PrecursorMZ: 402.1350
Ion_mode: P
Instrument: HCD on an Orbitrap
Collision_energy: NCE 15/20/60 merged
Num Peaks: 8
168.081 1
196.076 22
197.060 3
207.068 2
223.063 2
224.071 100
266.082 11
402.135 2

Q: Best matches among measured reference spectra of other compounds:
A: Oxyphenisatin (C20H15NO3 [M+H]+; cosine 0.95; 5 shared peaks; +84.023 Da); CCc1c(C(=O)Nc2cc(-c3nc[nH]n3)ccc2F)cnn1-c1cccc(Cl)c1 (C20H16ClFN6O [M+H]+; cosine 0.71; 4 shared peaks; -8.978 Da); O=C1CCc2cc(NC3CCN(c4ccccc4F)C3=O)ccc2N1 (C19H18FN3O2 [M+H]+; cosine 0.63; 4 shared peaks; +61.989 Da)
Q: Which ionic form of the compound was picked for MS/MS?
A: [M+H]+
Q: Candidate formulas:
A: C14H25F6NOS2 (-1.1 ppm), C24H19NO5 (+3.5 ppm), C14H17F2N7O5 (+4.5 ppm); 70 CHNOPSFCl formulas within 5 ppm
Q: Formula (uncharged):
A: C24H19NO5
Q: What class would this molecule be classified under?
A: Benzenoids / Phenol esters
Q: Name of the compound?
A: Oxyphenisatin acetate
Q: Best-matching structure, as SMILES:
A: CC(=O)Oc1ccc(C2(c3ccc(OC(C)=O)cc3)C(=O)Nc3ccccc32)cc1
